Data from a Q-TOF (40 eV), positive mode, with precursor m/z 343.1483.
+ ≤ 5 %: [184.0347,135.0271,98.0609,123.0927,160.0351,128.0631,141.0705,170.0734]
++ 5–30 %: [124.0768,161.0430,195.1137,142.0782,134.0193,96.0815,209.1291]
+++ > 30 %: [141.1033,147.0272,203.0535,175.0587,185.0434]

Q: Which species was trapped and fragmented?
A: [M+H]+
Q: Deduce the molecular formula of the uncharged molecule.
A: C19H22N2O2S
Q: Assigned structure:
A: O=C1NCC2C1CCCN2C(=O)CCCc1csc2ccccc12
Q: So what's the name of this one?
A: rac-(4aR,7aS)-1-[4-(1-benzothiophen-3-yl)butanoyl]-octahydro-1H-pyrrolo[3,4-b]pyridin-5-one
